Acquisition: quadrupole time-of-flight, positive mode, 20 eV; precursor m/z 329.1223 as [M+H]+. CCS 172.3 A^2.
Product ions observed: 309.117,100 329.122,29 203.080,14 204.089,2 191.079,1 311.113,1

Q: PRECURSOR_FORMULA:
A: C14H16F3N4O2+
Q: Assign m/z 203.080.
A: C9H10F3N2+
Q: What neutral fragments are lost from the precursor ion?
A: FH (hydrogen fluoride) to 309.117
Q: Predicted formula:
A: C14H15F3N4O2
Q: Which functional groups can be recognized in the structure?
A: amide; pyrazole; trifluoromethyl
Q: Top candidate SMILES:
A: O=C(Cn1nc(C(F)(F)F)c2c1CCCC2)NCc1ccno1
